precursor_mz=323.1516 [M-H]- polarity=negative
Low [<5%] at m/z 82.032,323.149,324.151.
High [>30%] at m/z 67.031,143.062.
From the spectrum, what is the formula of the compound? C18H20N4O2
Major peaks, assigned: 143.062 C9H7N2-, 67.031 C3H3N2-
Groups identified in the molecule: amide; lactam; benzene ring; imidazole
Canonical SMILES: O=C(NCC1CC(=O)N(C2CC2)C1)c1cccc(-n2ccnc2)c1
MS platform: Bruker timsTOF Pro 2
CE: 40 eV
CCS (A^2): 185.4
